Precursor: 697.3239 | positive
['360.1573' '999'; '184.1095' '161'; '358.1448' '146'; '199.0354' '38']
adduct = [2M+Na]+
neutral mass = 337.1678
formula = C21H23NO3
fragments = 360.1573 C21H23NNaO3+, 184.1095 C11H15NNa+
smiles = Cc1cccc(CC2CN(C(=O)CC(C(=O)O)c3ccccc3)C2)c1
instrument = Bruker timsTOF Pro 2
collision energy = stepped 20/40/60 eV
ccs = 273.6
